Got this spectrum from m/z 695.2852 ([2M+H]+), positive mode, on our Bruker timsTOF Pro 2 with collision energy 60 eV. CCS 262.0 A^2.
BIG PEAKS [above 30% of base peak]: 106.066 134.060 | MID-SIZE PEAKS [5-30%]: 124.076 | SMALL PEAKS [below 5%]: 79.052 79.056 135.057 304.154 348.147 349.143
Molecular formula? C19H17N5O2. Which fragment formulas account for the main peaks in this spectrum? 106.066 C7H8N+. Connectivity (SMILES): Cc1cnc(-c2nc(-c3cccc(-n4c(C)c[nH]c4=O)c3)no2)c(C)c1.
